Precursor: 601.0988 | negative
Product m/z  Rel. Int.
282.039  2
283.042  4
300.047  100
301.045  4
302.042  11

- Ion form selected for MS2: [2M-H]-
- So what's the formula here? C13H16ClNO3S
- MS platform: Bruker timsTOF Pro 2
- CE: 20 eV
- CCS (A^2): 241.3
